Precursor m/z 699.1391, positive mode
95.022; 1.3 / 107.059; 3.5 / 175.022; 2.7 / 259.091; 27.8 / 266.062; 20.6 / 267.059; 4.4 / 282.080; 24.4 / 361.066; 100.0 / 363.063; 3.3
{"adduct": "[2M+Na]+", "neutral_mass": "338.0759", "formula": "C15H18N2O3S2", "fragments": "107.059 C4H8N2Na+", "rdbe": "8", "groups": "amide, sulfone, primary amine, benzene ring, pyrrolidine, thiophene", "smiles": "CS(=O)(=O)Cc1c(C(=O)N2CCC(N)C2)sc2ccccc12", "instrument": "Bruker timsTOF Pro 2", "collision_energy": "60 eV", "ccs": "250.6"}
